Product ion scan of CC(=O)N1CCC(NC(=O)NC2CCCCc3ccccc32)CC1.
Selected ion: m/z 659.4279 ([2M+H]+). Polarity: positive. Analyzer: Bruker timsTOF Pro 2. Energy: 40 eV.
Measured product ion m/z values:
330.219:2 186.124:100 169.098:63 145.102:30 143.118:7 127.088:3
